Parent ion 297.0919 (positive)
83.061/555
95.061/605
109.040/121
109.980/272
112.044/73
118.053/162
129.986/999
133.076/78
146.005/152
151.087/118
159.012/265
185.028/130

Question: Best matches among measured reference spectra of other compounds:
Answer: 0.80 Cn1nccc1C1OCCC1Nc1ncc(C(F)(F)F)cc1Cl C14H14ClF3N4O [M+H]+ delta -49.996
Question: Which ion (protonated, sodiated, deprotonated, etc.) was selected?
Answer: [M+H]+
Question: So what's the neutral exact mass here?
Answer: 296.0840
Question: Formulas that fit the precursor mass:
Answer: C14H12N6S (+0.7 ppm), C18H13FO3 (-0.8 ppm), C13H14ClFN4O (+2.0 ppm), C15H14F2O4 (-4.7 ppm), C6H16F3N4O4P (-5.1 ppm); 48 CHNOPSFCl formulas within 10 ppm
Question: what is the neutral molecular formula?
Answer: C13H14ClFN4O
Question: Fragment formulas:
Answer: 129.986 C5H2ClFN+; 95.061 C5H7N2+; 83.061 C4H7N2+
Question: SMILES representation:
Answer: Cn1nccc1C1OCCC1Nc1ncc(Cl)cc1F
Question: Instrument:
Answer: Bruker timsTOF Pro 2
Question: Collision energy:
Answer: 60 eV
Question: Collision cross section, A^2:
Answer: 166.2
